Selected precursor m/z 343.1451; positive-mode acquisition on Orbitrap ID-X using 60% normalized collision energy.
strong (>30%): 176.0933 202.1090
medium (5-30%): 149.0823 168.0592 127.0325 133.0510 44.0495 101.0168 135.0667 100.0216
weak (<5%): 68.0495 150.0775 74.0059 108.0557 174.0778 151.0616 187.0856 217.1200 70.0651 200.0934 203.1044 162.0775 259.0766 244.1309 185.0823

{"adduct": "[M+H]+", "formula": "C15H18N8S", "fragments": "202.1090 C10H12N5+, 176.0933 C8H10N5+, 168.0592 C7H10N3S+, 133.0510 C6H5N4+, 127.0325 C5H7N2S+", "smiles": "Cn1cnc2c(N3CCN(c4nc(C5CC5)ns4)CC3)ncnc21"}
